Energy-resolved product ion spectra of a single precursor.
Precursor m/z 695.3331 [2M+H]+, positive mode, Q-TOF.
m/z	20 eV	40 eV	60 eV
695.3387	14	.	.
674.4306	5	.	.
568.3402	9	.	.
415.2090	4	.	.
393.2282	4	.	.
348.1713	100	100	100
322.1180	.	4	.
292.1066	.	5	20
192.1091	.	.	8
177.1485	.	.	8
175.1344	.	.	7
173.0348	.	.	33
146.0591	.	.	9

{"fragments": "348.1713 C21H22N3O2+, 292.1066 C17H14N3O2+, 173.0348 C9H5N2O2+", "formula": "C21H21N3O2", "smiles": "c1(C(=O)N2CCc3cc(C(C)(C)C)ccc32)n[nH]c(=O)c2ccccc12", "name": "4-(5-tert-butyl-2,3-dihydro-1H-indole-1-carbonyl)-1,2-dihydrophthalazin-1-one"}
